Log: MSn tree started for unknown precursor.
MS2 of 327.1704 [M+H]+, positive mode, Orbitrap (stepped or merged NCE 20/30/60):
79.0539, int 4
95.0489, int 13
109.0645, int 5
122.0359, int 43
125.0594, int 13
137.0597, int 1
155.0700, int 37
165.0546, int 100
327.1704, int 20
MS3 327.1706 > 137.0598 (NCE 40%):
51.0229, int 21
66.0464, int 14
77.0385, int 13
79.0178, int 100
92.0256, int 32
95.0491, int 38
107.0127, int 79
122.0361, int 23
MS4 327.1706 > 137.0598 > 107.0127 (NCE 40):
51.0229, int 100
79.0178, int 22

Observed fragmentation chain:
C19H23N2O3+ -(C11H14N2O)-> C8H9O2+ -(C2H6)-> C6H3O2+
What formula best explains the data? C19H22N2O3. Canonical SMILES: COc1cc(OC)cc(C(=O)N2CCC(Nc3ccccc3)C2)c1.
